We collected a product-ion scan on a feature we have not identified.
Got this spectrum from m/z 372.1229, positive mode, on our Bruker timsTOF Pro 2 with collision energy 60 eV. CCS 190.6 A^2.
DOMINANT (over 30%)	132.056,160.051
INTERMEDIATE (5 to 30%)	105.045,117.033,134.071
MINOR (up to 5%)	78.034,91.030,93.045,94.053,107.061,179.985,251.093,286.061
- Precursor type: [M+H]+
- Neutral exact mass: 371.1149
- What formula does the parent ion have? C18H19ClN5O2+
- formula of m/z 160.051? C8H6N3O+
- what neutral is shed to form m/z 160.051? C10H13ClN2O
- Identify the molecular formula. C18H18ClN5O2
- What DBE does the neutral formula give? 12
- Structural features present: amide, benzene ring, pyridine, imidazole, aryl chloride
- Assigned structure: CCCNC(=O)c1ccc(NC(=O)c2cncc3ncn(C)c23)cc1Cl
- Give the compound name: N-[3-chloro-4-(propylcarbamoyl)phenyl]-1-methyl-1H-imidazo[4,5-c]pyridine-7-carboxamide
